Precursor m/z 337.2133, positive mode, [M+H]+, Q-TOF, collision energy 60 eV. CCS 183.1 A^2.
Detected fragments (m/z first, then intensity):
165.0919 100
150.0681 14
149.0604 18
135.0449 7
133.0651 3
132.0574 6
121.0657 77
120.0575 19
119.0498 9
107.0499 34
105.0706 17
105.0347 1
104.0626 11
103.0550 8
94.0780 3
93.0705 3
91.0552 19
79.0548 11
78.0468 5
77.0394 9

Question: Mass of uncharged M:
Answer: 336.2049
Question: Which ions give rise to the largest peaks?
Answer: 165.0919 C10H13O2+, 121.0657 C8H9O+, 107.0499 C7H7O+
Question: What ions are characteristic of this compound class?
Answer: 121.0657 = methoxybenzyl; 107.0499 = hydroxybenzyl; 91.0552 = benzyl/tropylium; 77.0394 = phenyl
Question: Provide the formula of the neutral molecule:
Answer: C18H28N2O4
Question: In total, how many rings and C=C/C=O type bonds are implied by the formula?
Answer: 6
Question: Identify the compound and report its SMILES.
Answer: COc1cc(C)c(CN(C)C(=O)C2(OC)CCNCC2)cc1OC
